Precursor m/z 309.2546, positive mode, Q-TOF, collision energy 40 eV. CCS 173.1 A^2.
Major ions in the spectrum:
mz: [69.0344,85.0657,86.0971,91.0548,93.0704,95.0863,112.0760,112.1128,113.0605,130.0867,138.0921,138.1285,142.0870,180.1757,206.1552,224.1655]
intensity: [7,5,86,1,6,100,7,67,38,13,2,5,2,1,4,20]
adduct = [M+H]+
formula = C18H32N2O2
smiles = CC1OCCC1C(=O)NCC1(N2CCCCC2)CCCCC1
